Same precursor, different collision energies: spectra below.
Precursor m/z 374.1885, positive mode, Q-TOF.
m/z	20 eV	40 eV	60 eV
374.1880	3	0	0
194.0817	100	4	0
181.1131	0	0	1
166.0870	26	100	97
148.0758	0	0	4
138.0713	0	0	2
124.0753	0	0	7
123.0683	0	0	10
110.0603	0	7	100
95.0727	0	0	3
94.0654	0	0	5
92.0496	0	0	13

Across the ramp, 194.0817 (C10H12NO3+) is the base peak at the low end and 110.0603 (C6H8NO+) at the high end.
Adduct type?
[M+H]+
Interpreted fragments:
194.0817 C10H12NO3+; 110.0603 C6H8NO+; 92.0496 C6H6N+
What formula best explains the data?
C20H24FN3O3
Resolved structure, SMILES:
Cc1ccn(CC(C)(O)C(=O)N2CCN(c3ccccc3F)CC2)c(=O)c1
